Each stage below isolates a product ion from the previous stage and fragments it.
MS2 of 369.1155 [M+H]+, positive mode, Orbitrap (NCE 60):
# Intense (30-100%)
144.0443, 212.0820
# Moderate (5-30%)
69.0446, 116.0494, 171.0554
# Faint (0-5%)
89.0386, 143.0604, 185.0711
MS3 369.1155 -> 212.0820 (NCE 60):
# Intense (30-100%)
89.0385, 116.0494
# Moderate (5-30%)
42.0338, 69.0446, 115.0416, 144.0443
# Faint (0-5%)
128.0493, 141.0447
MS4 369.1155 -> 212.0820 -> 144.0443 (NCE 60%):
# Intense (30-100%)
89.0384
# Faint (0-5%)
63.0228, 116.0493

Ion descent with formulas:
C19H15F2N4O2+ -(C7H5F2NO)-> C12H10N3O+
- What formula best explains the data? C19H14F2N4O2
- What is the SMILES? Cc1nnc(-c2cc3ccccc3n2CC(=O)Nc2ccc(F)cc2F)o1
